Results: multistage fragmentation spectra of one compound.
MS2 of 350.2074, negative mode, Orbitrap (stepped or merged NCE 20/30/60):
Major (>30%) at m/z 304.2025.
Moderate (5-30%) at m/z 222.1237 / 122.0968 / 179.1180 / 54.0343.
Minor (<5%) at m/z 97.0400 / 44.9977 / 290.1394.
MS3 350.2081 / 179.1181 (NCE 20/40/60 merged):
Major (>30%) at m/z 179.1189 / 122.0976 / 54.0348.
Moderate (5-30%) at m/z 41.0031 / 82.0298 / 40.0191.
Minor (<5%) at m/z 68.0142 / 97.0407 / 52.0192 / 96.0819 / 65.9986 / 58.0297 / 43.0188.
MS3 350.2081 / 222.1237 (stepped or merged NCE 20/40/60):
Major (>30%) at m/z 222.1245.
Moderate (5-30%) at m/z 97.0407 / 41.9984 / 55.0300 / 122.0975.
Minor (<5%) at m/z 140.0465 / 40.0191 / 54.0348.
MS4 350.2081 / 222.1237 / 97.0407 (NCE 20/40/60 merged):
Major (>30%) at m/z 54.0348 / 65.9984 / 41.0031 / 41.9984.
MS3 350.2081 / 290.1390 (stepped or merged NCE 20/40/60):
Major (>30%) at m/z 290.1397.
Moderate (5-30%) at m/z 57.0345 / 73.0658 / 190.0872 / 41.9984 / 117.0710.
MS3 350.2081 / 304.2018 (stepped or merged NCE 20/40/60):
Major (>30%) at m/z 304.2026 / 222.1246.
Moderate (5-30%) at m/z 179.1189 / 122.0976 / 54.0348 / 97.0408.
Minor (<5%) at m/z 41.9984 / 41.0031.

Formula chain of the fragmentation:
C18H28N3O4-, minus C8H13NO3 gives C10H15N2O-
C18H28N3O4-, minus C7H12O2 gives C11H16N3O2-
C18H28N3O4-, minus C2H8N2 gives C16H20NO4-
C18H28N3O4-, minus CH2O2 gives C17H26N3O2-
Note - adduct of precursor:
[M+HCOO]-
Neutral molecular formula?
C17H27N3O2
Structure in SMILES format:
CNc1cc(=O)n(C2CCCCC2)c(=O)n1C1CCCCC1
